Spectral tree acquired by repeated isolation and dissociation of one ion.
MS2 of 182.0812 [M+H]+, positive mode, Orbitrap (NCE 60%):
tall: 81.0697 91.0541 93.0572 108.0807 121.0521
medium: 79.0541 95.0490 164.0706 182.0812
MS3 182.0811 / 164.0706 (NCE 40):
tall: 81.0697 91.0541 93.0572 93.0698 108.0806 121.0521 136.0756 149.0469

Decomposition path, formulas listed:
C9H12NO3+, minus H2O gives C9H10NO2+
What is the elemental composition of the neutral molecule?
C9H11NO3
Give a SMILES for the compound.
CC(C)c1ccc(C(=O)O)c(=O)[nH]1
